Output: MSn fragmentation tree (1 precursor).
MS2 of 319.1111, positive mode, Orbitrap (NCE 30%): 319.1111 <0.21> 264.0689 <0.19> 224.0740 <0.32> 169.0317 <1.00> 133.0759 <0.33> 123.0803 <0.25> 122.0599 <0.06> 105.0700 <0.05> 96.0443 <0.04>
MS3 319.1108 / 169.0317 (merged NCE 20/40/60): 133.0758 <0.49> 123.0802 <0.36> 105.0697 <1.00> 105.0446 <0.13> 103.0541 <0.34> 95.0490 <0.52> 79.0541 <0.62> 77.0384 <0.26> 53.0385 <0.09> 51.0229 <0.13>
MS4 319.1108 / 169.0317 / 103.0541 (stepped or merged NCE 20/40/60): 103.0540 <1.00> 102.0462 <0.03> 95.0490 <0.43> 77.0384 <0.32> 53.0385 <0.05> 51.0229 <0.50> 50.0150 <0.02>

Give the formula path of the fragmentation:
C16H19N2O3S+, minus C8H10N2O gives C8H9O2S+, minus H2O2S gives C8H7+
Q: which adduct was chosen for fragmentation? [M+H]+. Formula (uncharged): C16H18N2O3S. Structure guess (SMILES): Cc1ccc(S(=O)(=O)N2CC(Oc3cccnc3)C2)cc1C.
